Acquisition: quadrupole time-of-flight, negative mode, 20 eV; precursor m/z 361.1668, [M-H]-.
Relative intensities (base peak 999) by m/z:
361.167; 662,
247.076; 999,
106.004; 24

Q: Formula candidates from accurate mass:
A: C21H22N4O2 (-0.6 ppm), C14H19FN10O (+3.7 ppm), C18H28F2O3S (+3.7 ppm), C19H27N2O3P (-5.1 ppm); 61 CHNOPSFCl formulas within 10 ppm
Q: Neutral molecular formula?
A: C21H22N4O2
Q: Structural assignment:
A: N#Cc1nc(Cc2cccc3ccccc23)oc1NCCN1CCOCC1
